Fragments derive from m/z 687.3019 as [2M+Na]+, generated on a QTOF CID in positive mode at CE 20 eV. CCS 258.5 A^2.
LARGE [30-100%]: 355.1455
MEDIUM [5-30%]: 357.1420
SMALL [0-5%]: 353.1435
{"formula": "C18H24N2O2S"}
